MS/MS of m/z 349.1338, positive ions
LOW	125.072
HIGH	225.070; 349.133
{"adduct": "[M+H]+", "neutral_mass": "348.1256", "formula": "C16H20N4O3S", "precursor_ion": "C16H21N4O3S+", "fragments": "225.070 C10H13N2O2S+", "smiles": "O=S(=O)(c1cccnc1)N1CCCCC1c1nnc(C2CCC2)o1", "instrument": "Bruker timsTOF Pro 2", "collision_energy": "20 eV", "ccs": "182.7"}
